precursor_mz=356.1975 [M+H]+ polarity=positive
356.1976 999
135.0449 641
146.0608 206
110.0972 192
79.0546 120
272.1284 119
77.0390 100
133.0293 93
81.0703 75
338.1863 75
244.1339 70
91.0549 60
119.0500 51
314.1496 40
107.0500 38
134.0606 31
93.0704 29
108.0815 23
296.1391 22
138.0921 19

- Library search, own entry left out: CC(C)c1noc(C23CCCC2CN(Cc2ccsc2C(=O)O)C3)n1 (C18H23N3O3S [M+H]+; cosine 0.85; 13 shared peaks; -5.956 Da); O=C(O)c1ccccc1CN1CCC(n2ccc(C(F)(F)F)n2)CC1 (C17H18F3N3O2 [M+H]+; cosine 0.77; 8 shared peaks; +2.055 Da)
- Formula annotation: C20H25N3O3
- MS2 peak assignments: 146.0608 C9H8NO+, 135.0449 C8H7O2+, 110.0972 C7H12N+
- Can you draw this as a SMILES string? CC(C)c1noc(C23CCCC2CN(Cc2ccccc2C(=O)O)C3)n1
- Which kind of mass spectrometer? Bruker timsTOF Pro 2
- Collision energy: stepped 20/40/60 eV
- CCS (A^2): 182.1
